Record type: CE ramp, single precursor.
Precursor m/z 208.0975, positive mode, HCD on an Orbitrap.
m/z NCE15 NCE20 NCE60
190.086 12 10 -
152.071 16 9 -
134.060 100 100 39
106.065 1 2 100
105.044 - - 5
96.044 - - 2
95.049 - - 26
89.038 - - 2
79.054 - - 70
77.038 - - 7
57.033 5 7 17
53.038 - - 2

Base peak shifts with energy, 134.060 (C8H8NO+) first, then 106.065 (C7H8N+) at the top of the ramp.
- How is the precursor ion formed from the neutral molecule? [M+H]+
- Neutral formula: C11H13NO3
- Output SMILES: CCC(=O)Nc1ccc(C)cc1C(=O)O
